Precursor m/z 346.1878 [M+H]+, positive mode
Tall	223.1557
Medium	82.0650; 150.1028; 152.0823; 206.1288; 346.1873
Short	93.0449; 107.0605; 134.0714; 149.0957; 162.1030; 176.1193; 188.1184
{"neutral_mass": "345.1801", "formula": "C17H23N5O3", "precursor_ion": "C17H24N5O3+", "fragments": "223.1557 C11H19N4O+, 206.1288 C11H16N3O+, 152.0823 C7H10N3O+, 150.1028 C8H12N3+, 82.0650 C5H8N+", "rdbe": "9", "smiles": "CCc1oncc1C(=O)NC1CCN(c2cc(C)nc(CO)n2)CC1", "instrument": "Bruker timsTOF Pro 2", "collision_energy": "stepped 20/40/60 eV", "ccs": "183.5"}
